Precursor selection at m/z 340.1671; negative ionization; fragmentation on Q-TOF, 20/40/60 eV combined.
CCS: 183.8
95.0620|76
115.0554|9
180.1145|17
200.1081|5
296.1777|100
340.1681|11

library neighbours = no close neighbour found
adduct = [M-H]-
candidate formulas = C12H23N9OS (-0.7 ppm), C12H29ClN5O2P (-1.1 ppm), C19H23N3O3 (+1.3 ppm); 42 CHNOPSFCl formulas within 10 ppm
formula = C19H23N3O3
smiles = Cc1cc(C)n(C(C)CC(=O)NC2CC(C(=O)O)c3ccccc32)n1
